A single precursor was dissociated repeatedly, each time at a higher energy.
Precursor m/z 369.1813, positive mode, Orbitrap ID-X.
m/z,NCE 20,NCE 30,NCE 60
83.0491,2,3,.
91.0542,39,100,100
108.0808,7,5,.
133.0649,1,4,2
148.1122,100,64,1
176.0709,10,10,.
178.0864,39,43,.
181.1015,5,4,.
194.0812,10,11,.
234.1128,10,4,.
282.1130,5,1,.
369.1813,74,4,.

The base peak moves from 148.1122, C10H14N+, at the lowest energy to 91.0542, C7H7+, at the highest.
- Adduct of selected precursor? [M+H]+
- Interpreted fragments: 234.1128 C13H16NO3+; 194.0812 C10H12NO3+; 178.0864 C10H12NO2+; 176.0709 C10H10NO2+; 148.1122 C10H14N+; 91.0542 C7H7+
- From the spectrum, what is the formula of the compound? C21H24N2O4
- Structure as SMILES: CC1(C)OC(C(=O)NCc2ccccc2)C(C(=O)NCc2ccccc2)O1
